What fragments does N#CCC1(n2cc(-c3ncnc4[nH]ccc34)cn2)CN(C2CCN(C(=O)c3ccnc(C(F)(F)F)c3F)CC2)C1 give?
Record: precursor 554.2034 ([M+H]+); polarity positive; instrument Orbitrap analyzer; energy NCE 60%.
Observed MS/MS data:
(66.0339,0.04)(C4H4N+) (94.0650,0.04)(C6H8N+) (95.0603,0.03)(C5H7N2+) (133.0762,0.02)(C8H9N2+)
(135.0916,0.10)(C8H11N2+) (159.0665,0.07)(C8H7N4+) (164.0119,0.03)(C6H2F4N+) (186.0775,0.79)(C9H8N5+)
(192.0067,1.00)(C7H2F4NO+) (210.0780,0.04)(C11H8N5+) (221.0336,0.06)(C8H5F4N2O+) (251.1043,0.36)
(275.0806,0.12)(C12H11F4N2O+)
